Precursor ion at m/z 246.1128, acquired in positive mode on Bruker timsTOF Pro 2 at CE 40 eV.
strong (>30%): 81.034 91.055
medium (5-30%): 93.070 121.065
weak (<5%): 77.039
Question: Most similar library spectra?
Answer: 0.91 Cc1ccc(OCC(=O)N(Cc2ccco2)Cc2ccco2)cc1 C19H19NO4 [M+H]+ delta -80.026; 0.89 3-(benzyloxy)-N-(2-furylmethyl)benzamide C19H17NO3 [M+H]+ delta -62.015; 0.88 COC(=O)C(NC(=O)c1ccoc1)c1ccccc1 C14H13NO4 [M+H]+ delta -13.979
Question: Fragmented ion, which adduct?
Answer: [M+H]+
Question: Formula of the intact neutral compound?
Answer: C14H15NO3
Question: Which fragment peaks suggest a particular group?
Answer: 77.039 = phenyl
Question: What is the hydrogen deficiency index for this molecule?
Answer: 8
Question: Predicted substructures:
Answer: amide, benzene ring, furan
Question: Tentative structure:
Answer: Cc1cccc(OCC(=O)NCc2ccco2)c1
Question: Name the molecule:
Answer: N-[(furan-2-yl)methyl]-2-(3-methylphenoxy)acetamide
